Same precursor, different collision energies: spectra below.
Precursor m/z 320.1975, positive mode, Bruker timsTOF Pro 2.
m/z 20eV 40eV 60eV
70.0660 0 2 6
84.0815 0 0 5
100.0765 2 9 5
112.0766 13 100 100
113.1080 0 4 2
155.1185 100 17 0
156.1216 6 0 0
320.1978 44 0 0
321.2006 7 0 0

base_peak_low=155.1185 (C8H15N2O+); base_peak_high=112.0766 (C6H10NO+)
Adduct: [M+H]+
Formula: C17H25N3O3
Smiles: COc1cccc(NC(=O)CCN2CCCN(C(C)=O)CC2)c1
